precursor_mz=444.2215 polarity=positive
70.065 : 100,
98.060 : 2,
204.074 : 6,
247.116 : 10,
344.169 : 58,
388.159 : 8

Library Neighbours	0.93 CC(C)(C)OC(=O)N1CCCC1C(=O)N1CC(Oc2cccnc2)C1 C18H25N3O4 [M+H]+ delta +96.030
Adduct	[M+H]+
Formula	C20H28F3N5O3
Neutral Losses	C4H8 (butene) to 388.159; C5H8O2 (a Boc group, as isobutene + CO2) to 344.169
Rdbe	8
Smiles	Cc1nc(N2CCN(C(=O)C3CCCN3C(=O)OC(C)(C)C)CC2)cc(C(F)(F)F)n1
Instrument	Orbitrap ID-X, MSn scans merged into one pseudo-MS2
Collision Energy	NCE 15/20/40/60 merged
